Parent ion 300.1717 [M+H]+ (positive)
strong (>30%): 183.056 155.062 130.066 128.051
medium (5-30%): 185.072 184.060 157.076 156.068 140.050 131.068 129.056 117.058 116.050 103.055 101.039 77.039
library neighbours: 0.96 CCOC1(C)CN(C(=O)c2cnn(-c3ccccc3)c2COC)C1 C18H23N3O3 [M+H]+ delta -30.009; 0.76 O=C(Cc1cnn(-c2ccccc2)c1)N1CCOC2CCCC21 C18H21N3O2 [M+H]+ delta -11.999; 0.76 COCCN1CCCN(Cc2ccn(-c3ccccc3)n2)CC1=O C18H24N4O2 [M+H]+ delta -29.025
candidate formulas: C11H27Cl2N5 (+0.2 ppm), C17H21N3O2 (+3.5 ppm), C14H25ClF3N (+5.6 ppm), C13H27ClFNO3 (-6.4 ppm), C10H18FN9O (+8.7 ppm); 22 CHNOPSFCl formulas within 10 ppm
formula: C17H21N3O2
smiles: CCC1CCN1C(=O)c1cnn(-c2ccccc2)c1COC
instrument: Bruker timsTOF Pro 2
collision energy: 60 eV
ccs: 170.3
